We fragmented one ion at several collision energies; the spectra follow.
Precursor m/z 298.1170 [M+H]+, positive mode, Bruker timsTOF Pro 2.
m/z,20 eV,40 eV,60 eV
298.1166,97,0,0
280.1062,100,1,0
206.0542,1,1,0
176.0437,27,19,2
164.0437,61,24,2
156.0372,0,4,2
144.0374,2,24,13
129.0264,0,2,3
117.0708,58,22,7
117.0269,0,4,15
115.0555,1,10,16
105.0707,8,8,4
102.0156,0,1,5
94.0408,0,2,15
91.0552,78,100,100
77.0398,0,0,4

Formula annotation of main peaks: 280.1062 C14H13F3N3+, 176.0437 C6H5F3N3+, 164.0437 C5H5F3N3+
Candidate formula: C14H14F3N3O
What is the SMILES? OCC(Cc1ccccc1)Nc1nccc(C(F)(F)F)n1
